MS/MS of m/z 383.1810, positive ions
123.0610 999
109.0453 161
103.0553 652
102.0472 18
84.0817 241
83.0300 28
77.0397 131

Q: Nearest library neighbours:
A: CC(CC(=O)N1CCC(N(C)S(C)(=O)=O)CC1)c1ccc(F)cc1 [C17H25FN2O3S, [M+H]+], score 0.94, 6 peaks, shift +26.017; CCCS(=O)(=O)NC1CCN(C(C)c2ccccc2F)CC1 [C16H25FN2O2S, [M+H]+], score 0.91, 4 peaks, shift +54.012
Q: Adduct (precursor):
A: [M+H]+
Q: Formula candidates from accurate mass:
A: C17H21F3N6O (+2.2 ppm), C19H27FN2O3S (+2.8 ppm), C11H23F5N6O3 (-3.8 ppm), C17H27ClN6S (+8.1 ppm); 86 CHNOPSFCl formulas within 10 ppm
Q: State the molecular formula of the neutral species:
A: C19H27FN2O3S
Q: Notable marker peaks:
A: 109.0453 = fluorobenzyl, 84.0817 = tetrahydropyridinium (piperidine type)
Q: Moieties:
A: amide; sulfone; tertiary amine; benzene ring; piperidine; aryl fluoride
Q: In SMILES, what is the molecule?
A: C(=O)(CC(C)c1ccccc1F)N1CCC(N2CCS(=O)(=O)CC2)CC1
Q: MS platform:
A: Bruker timsTOF Pro 2
Q: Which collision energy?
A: 60 eV
Q: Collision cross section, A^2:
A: 184.7
